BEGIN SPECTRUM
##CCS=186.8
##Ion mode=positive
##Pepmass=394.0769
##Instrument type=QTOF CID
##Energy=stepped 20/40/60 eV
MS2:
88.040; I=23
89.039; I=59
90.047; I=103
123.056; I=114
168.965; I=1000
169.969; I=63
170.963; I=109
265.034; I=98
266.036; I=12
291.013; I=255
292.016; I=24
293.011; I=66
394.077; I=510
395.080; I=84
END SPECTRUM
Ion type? [M+H]+. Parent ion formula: C17H21BrN3O3+. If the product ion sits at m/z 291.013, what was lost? C4H9NO2. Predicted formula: C17H20BrN3O3. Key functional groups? carboxylic acid, amide, benzene ring, pyrazole, aryl bromide. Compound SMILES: Cc1nn(Cc2cccc(Br)c2)c(C)c1C(=O)N(C)CCC(=O)O.
